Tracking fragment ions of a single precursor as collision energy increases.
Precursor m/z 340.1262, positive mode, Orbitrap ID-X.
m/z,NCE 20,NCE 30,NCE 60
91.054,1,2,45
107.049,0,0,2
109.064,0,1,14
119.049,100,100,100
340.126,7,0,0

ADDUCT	[M+H]+
FRAGMENTS	119.049 C8H7O+, 91.054 C7H7+
FORMULA	C16H16F3N3O2
SMILES	c1(C2CCCN(C(=O)c3ccccc3C)C2)nnc(C(F)(F)F)o1
